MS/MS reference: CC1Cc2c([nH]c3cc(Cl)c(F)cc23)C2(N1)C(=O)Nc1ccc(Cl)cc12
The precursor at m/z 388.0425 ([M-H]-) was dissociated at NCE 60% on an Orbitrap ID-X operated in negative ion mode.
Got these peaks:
# TALL (> 30 %)
41.998 [CNO-]; 168.002 [C8H4ClFN-]; 192.997 [C9H3ClFN2-]; 273.046 [C17H6FN2O-]; 296.014; 309.022 [C17H7ClFN2O-]; 329.004 [C17H8Cl2FN2-]; 331.991; 344.015 [C17H9Cl2FN3-]
# MEDIUM (5–30 %)
208.033 [C11H8ClFN-]; 304.009; 308.015
